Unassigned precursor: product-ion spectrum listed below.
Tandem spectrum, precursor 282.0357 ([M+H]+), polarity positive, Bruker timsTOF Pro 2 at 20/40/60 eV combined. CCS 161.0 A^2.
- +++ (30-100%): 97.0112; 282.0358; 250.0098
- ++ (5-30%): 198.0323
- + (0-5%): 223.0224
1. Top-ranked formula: C13H12ClNO2S
2. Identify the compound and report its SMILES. COC(=O)c1ccc(NCc2ccsc2)cc1Cl
